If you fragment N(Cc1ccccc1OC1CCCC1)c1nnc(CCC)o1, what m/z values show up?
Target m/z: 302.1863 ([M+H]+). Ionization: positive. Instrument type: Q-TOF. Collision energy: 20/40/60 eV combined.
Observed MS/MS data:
m/z, Height
77.039, 17
79.055, 9
107.050, 100
128.083, 5
175.112, 13
234.124, 4
302.187, 4
